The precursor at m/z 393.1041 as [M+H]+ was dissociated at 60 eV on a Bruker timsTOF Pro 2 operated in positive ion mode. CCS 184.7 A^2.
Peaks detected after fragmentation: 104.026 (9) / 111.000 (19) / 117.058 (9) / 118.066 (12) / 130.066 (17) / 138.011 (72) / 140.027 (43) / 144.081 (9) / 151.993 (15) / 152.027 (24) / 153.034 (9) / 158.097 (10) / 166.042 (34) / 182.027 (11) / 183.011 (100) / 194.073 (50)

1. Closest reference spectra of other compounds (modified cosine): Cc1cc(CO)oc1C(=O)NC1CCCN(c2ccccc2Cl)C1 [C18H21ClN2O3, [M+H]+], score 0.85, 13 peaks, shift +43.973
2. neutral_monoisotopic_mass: 392.0961
3. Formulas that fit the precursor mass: C13H16F3N6O3P (-1.4 ppm), C19H21ClN2O3S (+1.7 ppm), C11H18FN8O3PS (+6.1 ppm); 188 CHNOPSFCl formulas within 10 ppm
4. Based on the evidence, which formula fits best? C19H21ClN2O3S
5. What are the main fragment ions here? 194.073 C11H13ClN+, 183.011 C8H7O3S+, 166.042 C9H9ClN+, 152.027 C8H7ClN+, 140.027 C7H7ClN+, 138.011 C7H5ClN+, 130.066 C9H8N+, 111.000 C6H4Cl+
6. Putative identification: N-[1-(2-chlorophenyl)piperidin-3-yl]-2-methanesulfonylbenzamide
7. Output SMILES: CS(=O)(=O)c1ccccc1C(=O)NC1CCCN(c2ccccc2Cl)C1
